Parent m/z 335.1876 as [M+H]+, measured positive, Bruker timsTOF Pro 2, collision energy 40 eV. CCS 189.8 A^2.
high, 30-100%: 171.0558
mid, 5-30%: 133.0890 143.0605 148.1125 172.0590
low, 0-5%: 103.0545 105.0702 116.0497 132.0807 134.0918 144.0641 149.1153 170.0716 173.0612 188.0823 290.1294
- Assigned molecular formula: C20H22N4O
- Which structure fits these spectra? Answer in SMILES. CN(C)CC(NC(=O)c1ccc(-n2cccn2)cc1)c1ccccc1
